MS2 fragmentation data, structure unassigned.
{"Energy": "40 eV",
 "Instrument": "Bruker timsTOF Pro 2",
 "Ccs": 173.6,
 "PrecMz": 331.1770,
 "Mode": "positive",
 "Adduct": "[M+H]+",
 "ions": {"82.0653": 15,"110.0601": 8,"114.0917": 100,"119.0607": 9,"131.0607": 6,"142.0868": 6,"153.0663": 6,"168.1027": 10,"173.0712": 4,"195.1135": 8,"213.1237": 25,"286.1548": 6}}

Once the [M+H]+ adduct is accounted for, M = 331.1770 - 1.0073 = 330.1697 Da.
Exam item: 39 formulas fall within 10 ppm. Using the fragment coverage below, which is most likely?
C10H22N10OS -0.5 ppm, 98%
C17H22N4O3 +1.6 ppm, 100%
C11H23N8O2P +4.7 ppm, 98%
C10H19FN10O2 +6.3 ppm, 98%
Formula C17H22N4O3 matches the most product ion signal (+1.6 ppm, 9 rings plus double bonds).
The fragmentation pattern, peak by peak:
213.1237 C10H17N2O3+, loss of C7H6N2
195.1135 C10H15N2O2+, loss of C7H8N2O
168.1027 C9H14NO2+, loss of C8H9N3O
119.0607 C7H7N2+, loss of C10H16N2O3
114.0917 C6H12NO+, loss of C11H11N3O2
110.0601 C6H8NO+, loss of C11H15N3O2
82.0653 C5H8N+, loss of C12H15N3O3
Everything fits 1-[3-(1H-1,3-benzodiazol-1-yl)propanoyl]-2-(methoxymethyl)pyrrolidine-2-carboxamide, C17H22N4O3, SMILES COCC1(C(N)=O)CCCN1C(=O)CCn1cnc2ccccc21.
